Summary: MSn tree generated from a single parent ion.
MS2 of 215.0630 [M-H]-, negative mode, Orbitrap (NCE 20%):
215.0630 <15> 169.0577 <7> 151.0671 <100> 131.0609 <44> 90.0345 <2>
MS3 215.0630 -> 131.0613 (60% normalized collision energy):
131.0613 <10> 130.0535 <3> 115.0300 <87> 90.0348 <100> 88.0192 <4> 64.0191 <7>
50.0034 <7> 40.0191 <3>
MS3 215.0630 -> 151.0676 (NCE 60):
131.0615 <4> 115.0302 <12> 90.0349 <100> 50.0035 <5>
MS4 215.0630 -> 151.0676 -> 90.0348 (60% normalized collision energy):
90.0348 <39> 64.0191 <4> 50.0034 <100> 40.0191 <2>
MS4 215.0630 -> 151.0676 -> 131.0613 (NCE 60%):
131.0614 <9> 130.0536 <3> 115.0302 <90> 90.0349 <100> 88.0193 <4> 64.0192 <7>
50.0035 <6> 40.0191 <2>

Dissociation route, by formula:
C9H9F2N2O2- -(CH2F2O2)-> C8H7N2-
C9H9F2N2O2- -(CHFO2)-> C8H8FN2- -(C2H4FN)-> C6H4N-
C9H9F2N2O2- -(CHFO2)-> C8H8FN2- -(FH)-> C8H7N2-
FORMULA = C9H10F2N2O2
SMILES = O=C(O)Cn1nc(C(F)F)c2c1CCC2
